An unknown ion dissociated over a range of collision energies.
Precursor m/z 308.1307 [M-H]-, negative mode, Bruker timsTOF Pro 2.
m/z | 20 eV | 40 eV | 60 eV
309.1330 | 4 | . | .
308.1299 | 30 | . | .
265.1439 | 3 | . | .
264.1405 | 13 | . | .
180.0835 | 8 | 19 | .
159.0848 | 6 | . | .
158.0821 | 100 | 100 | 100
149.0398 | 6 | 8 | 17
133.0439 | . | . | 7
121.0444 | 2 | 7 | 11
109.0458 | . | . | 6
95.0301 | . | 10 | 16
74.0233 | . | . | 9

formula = C16H20FNO4
smiles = C1CC(N(CC(=O)O)C(=O)CCc2ccc(F)cc2)CCO1
